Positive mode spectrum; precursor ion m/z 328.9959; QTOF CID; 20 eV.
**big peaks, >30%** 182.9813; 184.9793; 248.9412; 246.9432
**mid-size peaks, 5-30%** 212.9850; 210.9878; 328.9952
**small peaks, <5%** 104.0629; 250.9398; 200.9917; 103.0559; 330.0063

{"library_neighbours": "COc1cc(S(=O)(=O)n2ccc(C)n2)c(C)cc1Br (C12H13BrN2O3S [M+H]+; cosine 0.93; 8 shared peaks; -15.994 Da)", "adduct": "[M+H]+", "neutral_mass": "327.9881", "formula": "C12H13BrN2O2S", "smiles": "Cc1ccn(S(=O)(=O)c2cc(C)c(Br)cc2C)n1"}
